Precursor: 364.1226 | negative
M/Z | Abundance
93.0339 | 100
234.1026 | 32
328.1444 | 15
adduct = [M+Cl]-
formula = C21H19N3O
neutral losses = ClH (hydrogen chloride) to 328.1444
smiles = c1ccccc1Nc1nc2ccccc2n1CCOc1ccccc1
instrument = Orbitrap ID-X
collision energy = NCE 20
